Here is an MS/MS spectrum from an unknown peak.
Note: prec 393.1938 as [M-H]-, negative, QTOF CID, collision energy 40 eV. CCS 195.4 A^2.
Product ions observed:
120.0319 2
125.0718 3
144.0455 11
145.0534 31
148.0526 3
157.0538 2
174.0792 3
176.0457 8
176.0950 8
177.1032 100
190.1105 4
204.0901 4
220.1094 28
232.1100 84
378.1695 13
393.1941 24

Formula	C22H26N4O3
Rdbe	12
Groups	amide, methoxy, benzene ring, pyridine, indole
Name	6-(2,2-dimethylpropanamido)-N-[2-(5-methoxy-1H-indol-3-yl)ethyl]pyridine-3-carboxamide
Smiles	COc1ccc2[nH]cc(CCNC(=O)c3ccc(NC(=O)C(C)(C)C)nc3)c2c1
